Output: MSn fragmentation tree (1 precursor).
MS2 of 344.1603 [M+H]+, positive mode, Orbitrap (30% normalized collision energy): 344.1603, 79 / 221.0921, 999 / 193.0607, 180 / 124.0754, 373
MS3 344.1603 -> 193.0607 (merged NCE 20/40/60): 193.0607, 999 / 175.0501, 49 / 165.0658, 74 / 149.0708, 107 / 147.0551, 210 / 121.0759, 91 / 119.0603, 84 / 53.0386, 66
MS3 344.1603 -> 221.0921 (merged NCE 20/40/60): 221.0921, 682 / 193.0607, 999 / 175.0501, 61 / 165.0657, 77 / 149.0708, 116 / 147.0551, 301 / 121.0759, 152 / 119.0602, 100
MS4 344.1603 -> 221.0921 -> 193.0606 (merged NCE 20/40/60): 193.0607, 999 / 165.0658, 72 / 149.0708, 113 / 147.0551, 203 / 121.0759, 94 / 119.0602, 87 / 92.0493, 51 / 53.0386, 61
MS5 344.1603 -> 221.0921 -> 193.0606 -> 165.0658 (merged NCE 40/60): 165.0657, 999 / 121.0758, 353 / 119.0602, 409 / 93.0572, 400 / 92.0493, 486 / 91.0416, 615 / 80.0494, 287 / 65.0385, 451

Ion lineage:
C18H22N3O4+ -(C9H13NO)-> C9H9N2O3+
C18H22N3O4+ -(C7H9NO)-> C11H13N2O3+ -(C2H4)-> C9H9N2O3+ -(CO)-> C8H9N2O2+
Formula: C18H21N3O4
Smiles: CCOC(=O)c1cc(NC(=O)Nc2cccc(OC)c2)c(C)nc1C
